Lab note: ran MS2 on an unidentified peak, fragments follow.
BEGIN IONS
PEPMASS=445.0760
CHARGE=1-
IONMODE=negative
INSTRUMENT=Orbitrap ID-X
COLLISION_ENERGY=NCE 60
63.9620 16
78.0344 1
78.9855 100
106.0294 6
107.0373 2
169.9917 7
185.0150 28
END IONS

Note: [M-H]- assumed; M = 445.0760 + 1.0073 = 446.0833 Da.
Candidates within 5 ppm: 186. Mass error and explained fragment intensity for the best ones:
C19H24Cl2N2O4S -0.2 ppm, 100%
C12H17F3N6O7S +0.3 ppm, 100%
C18H18N6O4S2 +0.4 ppm, 100%
Peak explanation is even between C19H24Cl2N2O4S and C18H18N6O4S2. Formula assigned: C19H24Cl2N2O4S (-0.2 ppm, RDBE 8).
Main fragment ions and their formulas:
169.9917 C6H4NO3S-, loss of C13H19Cl2NO
106.0294 C6H4NO-, loss of C13H19Cl2NO3S
78.9855 CH3O2S-, loss of C18H20Cl2N2O2
63.9620 O2S-, loss of C19H23Cl2N2O2
Bond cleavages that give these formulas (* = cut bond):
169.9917 *Oc1ccc(NS(*)(=O)=O)cc1
106.0294 *Nc1ccc(O*)cc1
78.9855 *S(C)(=O)=O
These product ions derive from CN(CCc1ccc(Cl)c(Cl)c1)CC(O)COc1ccc(NS(C)(=O)=O)cc1, molecular formula C19H24Cl2N2O4S.
Is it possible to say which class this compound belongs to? Sulfanilides
